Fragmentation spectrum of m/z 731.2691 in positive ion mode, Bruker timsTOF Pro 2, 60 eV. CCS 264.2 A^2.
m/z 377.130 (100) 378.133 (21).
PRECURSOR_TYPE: [2M+Na]+. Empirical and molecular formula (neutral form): C20H22N2O2S.
